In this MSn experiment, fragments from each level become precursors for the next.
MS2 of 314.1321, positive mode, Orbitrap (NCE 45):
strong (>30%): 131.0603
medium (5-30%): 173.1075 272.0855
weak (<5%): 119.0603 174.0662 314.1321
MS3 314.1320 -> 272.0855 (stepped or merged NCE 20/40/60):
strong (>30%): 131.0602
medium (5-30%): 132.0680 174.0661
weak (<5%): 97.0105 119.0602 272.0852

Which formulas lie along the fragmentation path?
C17H20N3OS+ -(C3H6)-> C14H14N3OS+
{"adduct": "[M+H]+", "formula": "C17H19N3OS", "smiles": "CC(C)n1cnc2cc(CNC(=O)Cc3ccsc3)ccc21", "name": "N-{[1-(PROPAN-2-YL)-1H-1,3-BENZODIAZOL-5-YL]METHYL}-2-(THIOPHEN-3-YL)ACETAMIDE"}
